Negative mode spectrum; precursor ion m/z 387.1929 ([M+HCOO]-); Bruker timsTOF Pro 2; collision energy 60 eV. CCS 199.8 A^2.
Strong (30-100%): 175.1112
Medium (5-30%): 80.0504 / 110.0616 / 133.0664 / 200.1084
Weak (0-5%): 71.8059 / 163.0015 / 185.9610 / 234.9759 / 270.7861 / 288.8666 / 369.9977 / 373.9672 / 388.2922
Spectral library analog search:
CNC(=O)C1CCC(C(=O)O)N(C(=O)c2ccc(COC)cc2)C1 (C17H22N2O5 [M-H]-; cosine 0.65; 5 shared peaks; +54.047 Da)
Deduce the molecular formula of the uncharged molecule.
C20H26N2O3
Fragmentation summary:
175.1112 C12H15O-, 133.0664 C9H9O-, 80.0504 C5H6N-
Inferred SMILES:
c1(CC)onc(C)c1CNC(=O)C1CCCOC1c1ccc(C)cc1
